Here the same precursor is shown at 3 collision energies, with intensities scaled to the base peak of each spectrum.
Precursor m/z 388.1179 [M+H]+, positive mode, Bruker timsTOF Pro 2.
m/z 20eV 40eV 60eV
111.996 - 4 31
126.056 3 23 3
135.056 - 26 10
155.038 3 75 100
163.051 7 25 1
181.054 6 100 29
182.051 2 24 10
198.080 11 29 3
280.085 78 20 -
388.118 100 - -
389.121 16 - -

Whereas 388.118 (C18H19ClN5O3+) is the most intense fragment under gentle conditions, 155.038 (C7H8ClN2+) prevails under harsh ones.
Question: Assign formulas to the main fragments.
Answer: 198.080 C9H13ClN3+; 181.054 C9H10ClN2+; 155.038 C7H8ClN2+; 111.996 C5H3ClN+
Question: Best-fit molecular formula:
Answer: C18H18ClN5O3
Question: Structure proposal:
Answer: O=C(CCc1nc(-c2ccoc2)no1)N1CCN(c2ncccc2Cl)CC1
